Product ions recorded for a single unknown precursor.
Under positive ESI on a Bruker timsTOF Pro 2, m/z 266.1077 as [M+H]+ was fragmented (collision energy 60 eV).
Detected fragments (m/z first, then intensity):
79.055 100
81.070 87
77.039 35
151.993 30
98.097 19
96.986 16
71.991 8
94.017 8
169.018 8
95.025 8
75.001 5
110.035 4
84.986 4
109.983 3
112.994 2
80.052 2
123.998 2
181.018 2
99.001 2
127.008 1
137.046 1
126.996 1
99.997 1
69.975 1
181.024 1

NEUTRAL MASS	265.0997
FORMULA	C11H15N5OS
RDBE	7
SMILES	NC1CCC(CNc2nnc(-c3ccon3)s2)C1
